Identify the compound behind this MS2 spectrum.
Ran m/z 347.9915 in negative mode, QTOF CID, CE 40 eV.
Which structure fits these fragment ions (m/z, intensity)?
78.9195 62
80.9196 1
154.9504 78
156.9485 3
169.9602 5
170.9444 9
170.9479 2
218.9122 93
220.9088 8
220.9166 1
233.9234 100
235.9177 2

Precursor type [M-H]-; M(neutral) = 347.9915 + 1.0073 = 348.9988 Da.
Elemental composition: C12H16BrNO4S, +1.2 ppm, RDBE 5.
Peak-by-peak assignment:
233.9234 C6H5BrNO2S-, loss of C6H10O2
218.9122 C6H4BrO2S-, loss of C6H11NO2
154.9504 C6H4Br-, loss of C6H11NO4S
78.9195 Br-, loss of C12H15NO4S; bromide
This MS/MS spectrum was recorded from CCC(C)C(NS(=O)(=O)c1ccc(Br)cc1)C(=O)O, which has the formula C12H16BrNO4S.
